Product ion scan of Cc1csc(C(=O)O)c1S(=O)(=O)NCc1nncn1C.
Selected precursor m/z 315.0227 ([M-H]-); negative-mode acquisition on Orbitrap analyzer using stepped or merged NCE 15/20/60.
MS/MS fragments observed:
+++ [30-100%]: 173.0131 [C4H5N4O2S-]; 271.0321 [C9H11N4O2S2-]
++ [5-30%]: 55.0296; 64.9697 [HO2S-]; 97.0112 [C5H5S-]
+ [0-5%]: 40.0062; 160.9730 [C5H5O2S2-]
